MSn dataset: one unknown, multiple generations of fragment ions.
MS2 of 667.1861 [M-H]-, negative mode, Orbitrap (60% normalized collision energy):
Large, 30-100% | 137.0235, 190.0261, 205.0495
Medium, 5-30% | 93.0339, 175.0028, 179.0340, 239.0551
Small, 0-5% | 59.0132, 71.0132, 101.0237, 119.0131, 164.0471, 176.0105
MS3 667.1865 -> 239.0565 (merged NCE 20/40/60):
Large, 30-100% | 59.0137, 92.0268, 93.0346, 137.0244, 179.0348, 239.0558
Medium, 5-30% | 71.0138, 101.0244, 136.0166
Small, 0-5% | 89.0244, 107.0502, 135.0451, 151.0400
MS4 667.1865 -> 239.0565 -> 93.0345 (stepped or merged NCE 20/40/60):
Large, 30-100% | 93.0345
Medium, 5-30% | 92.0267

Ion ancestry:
C30H35O17- -(C19H24O11)-> C11H11O6- -(C5H6O5)-> C6H5O-
Question: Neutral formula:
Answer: C30H36O17
Question: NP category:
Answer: Shikimates and Phenylpropanoids / Phenylpropanoids (C6-C3) / Cinnamic acids and derivatives
Question: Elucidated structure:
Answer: COc1cc(C=CC(=O)OC2C(O)C(CO)OC2(CO)OC2OC(COC(=O)c3ccc(O)cc3)C(O)C(O)C2O)cc(OC)c1O
Question: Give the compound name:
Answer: Tenuifoliside B
